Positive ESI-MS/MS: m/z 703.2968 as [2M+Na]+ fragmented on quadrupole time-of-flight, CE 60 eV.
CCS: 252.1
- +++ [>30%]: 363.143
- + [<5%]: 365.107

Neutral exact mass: 340.1535. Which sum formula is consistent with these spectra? C18H20N4O3. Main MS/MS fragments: 363.143 C18H20N4NaO3+.
